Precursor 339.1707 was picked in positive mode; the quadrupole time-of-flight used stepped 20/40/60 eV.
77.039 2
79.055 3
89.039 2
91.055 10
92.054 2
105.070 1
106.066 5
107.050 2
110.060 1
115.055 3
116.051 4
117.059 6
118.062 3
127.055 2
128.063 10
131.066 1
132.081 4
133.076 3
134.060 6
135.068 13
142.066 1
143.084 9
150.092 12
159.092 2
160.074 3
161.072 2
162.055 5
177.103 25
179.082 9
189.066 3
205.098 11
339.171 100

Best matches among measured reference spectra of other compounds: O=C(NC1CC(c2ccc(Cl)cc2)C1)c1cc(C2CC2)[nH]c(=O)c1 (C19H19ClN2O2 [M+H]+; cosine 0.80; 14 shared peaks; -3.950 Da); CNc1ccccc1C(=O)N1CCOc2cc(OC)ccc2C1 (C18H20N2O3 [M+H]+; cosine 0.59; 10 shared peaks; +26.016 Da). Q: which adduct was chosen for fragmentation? [M+H]+. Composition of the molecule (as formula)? C20H22N2O3. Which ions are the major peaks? 205.098 C11H13N2O2+, 179.082 C9H11N2O2+, 177.103 C10H13N2O+, 143.084 C11H11+, 135.068 C8H9NO+, 128.063 C10H8+, 117.059 C8H7N+, 91.055 C7H7+. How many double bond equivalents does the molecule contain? 11. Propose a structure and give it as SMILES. O=C(NC1CC(CO)(c2ccccc2)C1)c1cc(C2CC2)[nH]c(=O)c1.
